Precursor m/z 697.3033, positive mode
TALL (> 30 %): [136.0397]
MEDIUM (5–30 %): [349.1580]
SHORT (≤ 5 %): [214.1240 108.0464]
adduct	[2M+H]+
neutral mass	348.1474
formula	C21H20N2O3
rdbe	13
smiles	O=C(Cn1ccccc1=O)NCCOc1ccccc1-c1ccccc1
instrument	Bruker timsTOF Pro 2
collision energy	40 eV
ccs	255.8
